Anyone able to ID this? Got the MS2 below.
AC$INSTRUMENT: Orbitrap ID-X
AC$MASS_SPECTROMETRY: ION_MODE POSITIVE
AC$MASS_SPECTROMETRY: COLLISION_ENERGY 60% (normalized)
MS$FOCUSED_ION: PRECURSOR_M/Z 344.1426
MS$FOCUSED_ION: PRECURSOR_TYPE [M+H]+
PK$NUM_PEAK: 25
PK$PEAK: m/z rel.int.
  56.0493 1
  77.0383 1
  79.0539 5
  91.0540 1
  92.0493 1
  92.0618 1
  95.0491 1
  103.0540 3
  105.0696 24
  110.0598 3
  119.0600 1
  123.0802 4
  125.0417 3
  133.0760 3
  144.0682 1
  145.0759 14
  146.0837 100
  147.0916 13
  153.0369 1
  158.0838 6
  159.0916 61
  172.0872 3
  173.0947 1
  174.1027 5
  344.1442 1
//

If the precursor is [M+H]+, then M = 344.1426 - 1.0073 = 343.1353 Da.
Accurate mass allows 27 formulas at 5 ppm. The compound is C18H21N3O2S (-0.4 ppm, 10 rings plus double bonds).
MS2 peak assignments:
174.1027 C10H12N3+, loss of C8H10O2S
159.0916 C10H11N2+, loss of C8H11NO2S
158.0838 C10H10N2+, loss of C8H12NO2S
147.0916 C9H11N2+, loss of C9H11NO2S
146.0837 C9H10N2+, loss of C9H12NO2S
145.0759 C9H9N2+, loss of C9H13NO2S
105.0696 C8H9+, loss of C10H13N3O2S
All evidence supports C18H21N3O2S with the connectivity Cc1ccc(S(=O)(=O)NCCc2cn3cccc(C)c3n2)c(C)c1.
